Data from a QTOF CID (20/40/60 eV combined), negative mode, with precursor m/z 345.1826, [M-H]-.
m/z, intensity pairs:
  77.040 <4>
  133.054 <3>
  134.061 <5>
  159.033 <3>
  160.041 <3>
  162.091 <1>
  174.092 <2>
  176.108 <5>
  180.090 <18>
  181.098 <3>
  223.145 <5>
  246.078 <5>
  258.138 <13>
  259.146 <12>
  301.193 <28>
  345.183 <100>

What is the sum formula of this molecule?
C19H26N2O4
What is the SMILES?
N1(C(=O)CN(C(=O)c2ccc(C(=O)O)cc2)C(C)C)CCCCCC1
